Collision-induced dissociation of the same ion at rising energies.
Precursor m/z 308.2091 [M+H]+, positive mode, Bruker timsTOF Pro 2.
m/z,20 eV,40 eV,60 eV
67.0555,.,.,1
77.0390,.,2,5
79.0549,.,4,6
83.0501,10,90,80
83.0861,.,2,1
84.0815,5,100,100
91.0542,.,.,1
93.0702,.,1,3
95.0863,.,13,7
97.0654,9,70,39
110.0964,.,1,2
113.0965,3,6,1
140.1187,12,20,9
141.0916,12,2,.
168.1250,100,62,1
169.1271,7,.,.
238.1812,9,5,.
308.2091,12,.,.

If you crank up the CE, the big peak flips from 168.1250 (C7H14N5+) to 84.0815 (C5H10N+).
Fragments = 168.1250 C7H14N5+; 141.0916 C8H13O2+; 97.0654 C6H9O+; 95.0863 C7H11+; 84.0815 C5H10N+; 83.0501 C5H7O+
Formula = C15H25N5O2
Name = 2-(oxan-4-yl)-1-{2-[(2H-1,2,3,4-tetrazol-5-yl)methyl]piperidin-1-yl}propan-1-one
Smiles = CC(C(=O)N1CCCCC1Cc1nn[nH]n1)C1CCOCC1
